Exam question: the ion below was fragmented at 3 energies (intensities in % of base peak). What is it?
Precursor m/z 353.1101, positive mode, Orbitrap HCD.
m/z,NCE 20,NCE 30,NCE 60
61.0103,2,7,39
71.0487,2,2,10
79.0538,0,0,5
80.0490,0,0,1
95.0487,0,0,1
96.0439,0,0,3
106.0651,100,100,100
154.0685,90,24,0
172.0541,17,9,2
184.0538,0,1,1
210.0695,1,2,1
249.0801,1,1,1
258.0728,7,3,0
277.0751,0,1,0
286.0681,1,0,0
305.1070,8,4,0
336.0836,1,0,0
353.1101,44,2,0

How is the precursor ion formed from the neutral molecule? [M+H]+
Formula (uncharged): C15H20N4O2S2
Inferred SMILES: CSCCC(C(=O)Nc1nnc(C2CCCO2)s1)n1cccc1
